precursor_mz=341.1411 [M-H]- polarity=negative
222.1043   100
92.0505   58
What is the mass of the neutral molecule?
342.1481
Possible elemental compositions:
C10H23FN6O4S (-0.5 ppm), C21H18N4O (+0.9 ppm), C17H23FO6 (+1.5 ppm), C14H28Cl2N2O3 (+2.0 ppm), C13H28ClN2O4P (+2.5 ppm); 29 CHNOPSFCl formulas within 5 ppm
Formula:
C21H18N4O
Ion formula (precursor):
C21H17N4O-
Total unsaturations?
15
Structural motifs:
urea; benzene ring; pyridine; imidazole
Tentative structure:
Cc1ccn2cc(-c3cccc(NC(=O)Nc4ccccc4)c3)nc2c1
Identify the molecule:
N-[3-(7-methylimidazo[1,2-a]pyridin-2-yl)phenyl]-N'-phenylurea
MS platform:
Orbitrap ID-X
Which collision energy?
NCE 15
